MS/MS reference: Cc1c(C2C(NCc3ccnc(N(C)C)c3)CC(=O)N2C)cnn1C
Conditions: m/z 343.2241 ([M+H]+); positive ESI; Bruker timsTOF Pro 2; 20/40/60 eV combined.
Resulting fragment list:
over 30%: 247.1557 [C13H19N4O+], 270.1720 [C15H20N5+], 343.2250 [C18H27N6O+] | 5 to 30%: 106.0655 [C7H8N+], 109.0764 [C6H9N2+], 120.0687 [C7H8N2+], 123.0921 [C7H11N2+], 133.0766 [C8H9N2+], 135.0897, 136.0998 [C8H12N2+], 150.1031 [C8H12N3+], 174.1030 [C10H12N3+], 177.0901, 188.1186 [C11H14N3+], 208.1321 [C10H16N4O+]
